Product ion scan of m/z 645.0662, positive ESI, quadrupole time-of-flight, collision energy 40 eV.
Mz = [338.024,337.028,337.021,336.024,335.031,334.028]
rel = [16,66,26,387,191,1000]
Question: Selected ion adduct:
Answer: [2M+Na]+
Question: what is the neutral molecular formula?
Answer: C14H14ClNO3S
Question: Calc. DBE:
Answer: 8
